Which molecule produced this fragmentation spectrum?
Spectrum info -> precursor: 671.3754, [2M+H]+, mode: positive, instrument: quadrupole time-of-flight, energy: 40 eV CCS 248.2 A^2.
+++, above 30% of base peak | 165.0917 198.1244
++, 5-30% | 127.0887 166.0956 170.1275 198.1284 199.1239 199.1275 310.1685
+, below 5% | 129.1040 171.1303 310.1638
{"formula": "C17H25N3O4", "smiles": "CCN1CCN(C(=O)NC(C)c2ccc(OC)cc2OC)CC1=O", "name": "N-[(1R)-1-(2,4-dimethoxyphenyl)ethyl]-4-ethyl-3-oxopiperazine-1-carboxamide"}
